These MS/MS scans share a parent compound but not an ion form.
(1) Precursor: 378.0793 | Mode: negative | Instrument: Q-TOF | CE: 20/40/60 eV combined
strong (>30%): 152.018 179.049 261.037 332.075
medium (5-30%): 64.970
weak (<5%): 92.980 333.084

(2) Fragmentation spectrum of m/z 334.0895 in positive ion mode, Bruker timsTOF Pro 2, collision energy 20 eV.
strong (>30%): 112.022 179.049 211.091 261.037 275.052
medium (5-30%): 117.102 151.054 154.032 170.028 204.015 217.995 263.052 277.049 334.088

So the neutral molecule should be 333.0811 from 378.0793 as [M+HCOO]-; 333.0822 from 334.0895 as [M+H]+.
1. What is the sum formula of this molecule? C12H19N3O4S2
2. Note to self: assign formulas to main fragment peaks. from the [M+H]+ precursor, 275.052 C10H15N2O3S2+; 263.052 C9H15N2O3S2+; 261.037 C9H13N2O3S2+; 179.049 C5H11N2O3S+; 112.022 C5H6NS+
3. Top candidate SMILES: CC(=O)NCc1ccc(S(=O)(=O)N(C)CC(=O)N(C)C)s1
